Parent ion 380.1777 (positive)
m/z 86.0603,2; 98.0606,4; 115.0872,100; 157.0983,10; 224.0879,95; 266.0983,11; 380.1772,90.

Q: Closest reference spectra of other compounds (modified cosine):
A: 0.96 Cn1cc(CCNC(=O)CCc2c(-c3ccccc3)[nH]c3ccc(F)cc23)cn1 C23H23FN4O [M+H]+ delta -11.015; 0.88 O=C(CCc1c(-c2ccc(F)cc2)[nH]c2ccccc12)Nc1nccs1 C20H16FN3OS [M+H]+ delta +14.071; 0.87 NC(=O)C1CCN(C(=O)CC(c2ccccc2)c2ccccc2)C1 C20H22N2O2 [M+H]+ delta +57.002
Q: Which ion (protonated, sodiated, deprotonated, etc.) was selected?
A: [M+H]+
Q: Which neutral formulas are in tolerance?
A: C22H22FN3O2 (+2.2 ppm), C14H21N9O4 (-3.2 ppm), C15H19F2N9O (+6.2 ppm), C10H28F2N7O2PS (-7.0 ppm), C15H27F2N5S2 (+7.5 ppm); 78 CHNOPSFCl formulas within 10 ppm
Q: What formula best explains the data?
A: C22H22FN3O2
Q: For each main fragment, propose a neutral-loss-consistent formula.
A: 266.0983 C17H13FNO+, 224.0879 C15H11FN+, 157.0983 C7H13N2O2+, 115.0872 C5H11N2O+, 98.0606 C5H8NO+
Q: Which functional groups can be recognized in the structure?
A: amide; benzene ring; indole; pyrrolidine; aryl fluoride
Q: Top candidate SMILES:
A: C(Cc1c(-c2ccc(F)cc2)[nH]c2ccccc12)C(=O)N1CCC(C(N)=O)C1
Q: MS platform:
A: Bruker timsTOF Pro 2
Q: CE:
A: 20 eV
Q: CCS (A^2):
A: 181.2
